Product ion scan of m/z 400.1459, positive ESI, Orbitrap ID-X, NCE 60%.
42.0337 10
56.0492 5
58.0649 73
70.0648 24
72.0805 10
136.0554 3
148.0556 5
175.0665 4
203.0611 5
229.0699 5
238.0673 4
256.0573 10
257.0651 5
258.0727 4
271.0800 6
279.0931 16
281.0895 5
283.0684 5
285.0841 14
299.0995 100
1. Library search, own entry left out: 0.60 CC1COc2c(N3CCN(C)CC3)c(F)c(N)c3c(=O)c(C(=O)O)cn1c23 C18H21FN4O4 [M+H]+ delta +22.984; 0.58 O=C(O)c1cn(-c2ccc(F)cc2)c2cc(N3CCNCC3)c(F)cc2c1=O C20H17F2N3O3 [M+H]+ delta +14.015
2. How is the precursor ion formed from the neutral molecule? [M+H]+
3. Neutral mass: 399.1394
4. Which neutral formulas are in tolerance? C11H25F4N5O2S2 (+0.1 ppm), C17H26N3O4PS (+1.2 ppm), C21H19F2N3O3 (-2.1 ppm), C14H24F3N5OS2 (+3.0 ppm); 66 CHNOPSFCl formulas within 5 ppm
5. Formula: C21H19F2N3O3
6. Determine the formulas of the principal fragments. 299.0995 C17H13F2N2O+; 285.0841 C16H11F2N2O+; 279.0931 C17H12FN2O+; 256.0573 C15H8F2NO+; 72.0805 C4H10N+; 70.0648 C4H8N+; 58.0649 C3H8N+; 42.0337 C2H4N+
7. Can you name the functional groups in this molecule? carboxylic acid, tertiary amine, aniline nitrogen, benzene ring, pyridine, piperazine, aryl fluoride
8. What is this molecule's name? Difloxacin
9. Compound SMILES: c1(=O)c(C(=O)O)cn(-c2ccc(F)cc2)c2cc(N3CCN(C)CC3)c(F)cc12
